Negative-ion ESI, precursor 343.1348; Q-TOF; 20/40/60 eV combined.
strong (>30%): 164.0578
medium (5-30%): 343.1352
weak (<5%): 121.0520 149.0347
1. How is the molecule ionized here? [M-H]-
2. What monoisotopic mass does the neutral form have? 344.1419
3. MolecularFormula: C16H20N6OS
4. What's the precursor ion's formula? C16H19N6OS-
5. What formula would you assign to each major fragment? 164.0578 C6H6N5O-
6. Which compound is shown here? 1-methyl-6-{[2-(pyrrolidin-1-yl)-2-(thiophen-2-yl)ethyl]amino}-1H,4H,5H-pyrazolo[3,4-d]pyrimidin-4-one
7. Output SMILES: Cn1ncc2c(=O)[nH]c(NCC(c3cccs3)N3CCCC3)nc21
